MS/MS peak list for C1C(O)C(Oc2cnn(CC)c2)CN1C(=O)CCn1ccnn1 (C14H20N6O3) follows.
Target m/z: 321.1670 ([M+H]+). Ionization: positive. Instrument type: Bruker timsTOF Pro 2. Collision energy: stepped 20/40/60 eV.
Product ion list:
**Abundant (> 30 %)** 252.1345; 124.0760
**Less abundant (5–30 %)** 321.1671; 293.1611; 224.1033; 111.0556; 96.0448
